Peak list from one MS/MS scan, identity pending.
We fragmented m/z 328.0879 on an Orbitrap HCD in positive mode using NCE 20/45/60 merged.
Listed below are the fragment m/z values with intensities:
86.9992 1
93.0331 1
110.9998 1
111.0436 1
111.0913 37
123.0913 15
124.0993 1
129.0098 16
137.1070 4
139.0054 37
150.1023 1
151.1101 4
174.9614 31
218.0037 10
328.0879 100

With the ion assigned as [M+H]+, the free molecule has mass 328.0879 - 1.0073 = 327.0806.
Of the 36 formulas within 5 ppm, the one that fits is C14H18ClN3O2S (-0.6 ppm, RDBE 7).
Here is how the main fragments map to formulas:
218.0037 C8H9ClNO2S+, loss of C6H10N2
174.9614 C6H4ClO2S+, loss of C8H15N3
151.1101 C8H13N3+, loss of C6H6ClO2S
137.1070 C8H13N2+, loss of C6H6ClNO2S
123.0913 C7H11N2+, loss of C7H8ClNO2S
111.0913 C6H11N2+, loss of C8H8ClNO2S
Cleavage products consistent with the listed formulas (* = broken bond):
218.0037 *CCNS(=O)(=O)c1ccc(Cl)cc1
174.9614 *S(=O)(=O)c1ccc(Cl)cc1
151.1101 *NCCn1nc(C)c(C)c1C
137.1070 *CCn1nc(C)c(C)c1C
The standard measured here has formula C14H18ClN3O2S and structure n1c(C)c(C)c(C)n1CCNS(=O)(=O)c1ccc(Cl)cc1.
